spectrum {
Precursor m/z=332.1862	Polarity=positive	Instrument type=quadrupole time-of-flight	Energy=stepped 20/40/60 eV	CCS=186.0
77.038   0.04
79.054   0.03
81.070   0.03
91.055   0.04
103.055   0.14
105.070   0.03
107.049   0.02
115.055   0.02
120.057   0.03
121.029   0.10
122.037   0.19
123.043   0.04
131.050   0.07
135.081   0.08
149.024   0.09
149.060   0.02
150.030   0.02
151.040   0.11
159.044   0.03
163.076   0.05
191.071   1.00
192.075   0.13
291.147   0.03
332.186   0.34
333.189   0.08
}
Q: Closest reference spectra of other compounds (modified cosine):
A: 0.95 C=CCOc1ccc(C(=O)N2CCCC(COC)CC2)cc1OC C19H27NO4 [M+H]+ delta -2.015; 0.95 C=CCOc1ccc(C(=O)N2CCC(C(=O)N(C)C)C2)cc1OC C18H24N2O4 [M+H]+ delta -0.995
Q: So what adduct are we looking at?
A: [M+H]+
Q: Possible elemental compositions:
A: C10H27FN5O4P (+1.4 ppm), C19H25NO4 (+1.7 ppm), C14H26ClN5O2 (+4.3 ppm), C17H22FN5O (-5.8 ppm), C10H24F3N7S (+7.0 ppm); 27 CHNOPSFCl formulas within 10 ppm
Q: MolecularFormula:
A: C19H25NO4
Q: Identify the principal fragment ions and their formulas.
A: 191.071 C11H11O3+; 151.040 C8H7O3+; 122.037 C7H6O2+; 121.029 C7H5O2+; 103.055 C8H7+
Q: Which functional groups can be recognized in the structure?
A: amide, methoxy, benzene ring, morpholine
Q: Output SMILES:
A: C=CCOc1ccc(C(=O)N2CCOC(C3CCC3)C2)cc1OC
Q: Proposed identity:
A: 2-cyclobutyl-4-[3-methoxy-4-(prop-2-en-1-yloxy)benzoyl]morpholine
